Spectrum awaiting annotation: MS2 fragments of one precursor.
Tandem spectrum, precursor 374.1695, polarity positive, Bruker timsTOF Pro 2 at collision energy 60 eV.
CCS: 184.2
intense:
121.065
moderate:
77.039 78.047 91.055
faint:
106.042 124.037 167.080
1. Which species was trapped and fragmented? [M+H]+
2. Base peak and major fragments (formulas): 167.080 C6H10F3N2+; 121.065 C8H9O+; 91.055 C7H7+; 77.039 C6H5+
3. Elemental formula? C17H22F3N3O3
4. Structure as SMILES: COc1ccc(CN(C)C(=O)CN2CCN(CC(F)(F)F)C(=O)C2)cc1
5. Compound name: N-[(4-methoxyphenyl)methyl]-N-methyl-2-[3-oxo-4-(2,2,2-trifluoroethyl)piperazin-1-yl]acetamide
